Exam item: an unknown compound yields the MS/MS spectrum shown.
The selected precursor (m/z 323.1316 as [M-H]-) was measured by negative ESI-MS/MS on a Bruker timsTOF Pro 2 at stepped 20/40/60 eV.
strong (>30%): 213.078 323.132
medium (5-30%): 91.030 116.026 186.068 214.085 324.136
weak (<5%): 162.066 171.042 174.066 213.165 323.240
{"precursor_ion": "C18H16FN4O-", "formula": "C18H17FN4O", "rdbe": "12", "smiles": "CCc1cc(=O)[nH]c(-c2ccc(NCc3ccc(F)cc3)nc2)n1"}
